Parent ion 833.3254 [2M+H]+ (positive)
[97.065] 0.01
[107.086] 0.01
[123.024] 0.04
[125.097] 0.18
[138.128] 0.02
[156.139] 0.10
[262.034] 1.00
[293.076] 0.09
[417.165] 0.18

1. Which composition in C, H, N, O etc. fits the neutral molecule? C22H25FN2O3S
2. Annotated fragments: 262.034 C13H9FNO2S+, 156.139 C9H18NO+, 125.097 C8H13O+, 123.024 C7H4FO+
3. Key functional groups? amide, benzene ring, thiophene, aryl fluoride
4. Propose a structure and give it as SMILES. Cc1cc(NC(=O)c2cccc(F)c2)sc1C(=O)N(C)C1C2CCOC2C1(C)C
5. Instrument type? Bruker timsTOF Pro 2
6. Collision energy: 60 eV
7. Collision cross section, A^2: 286.9
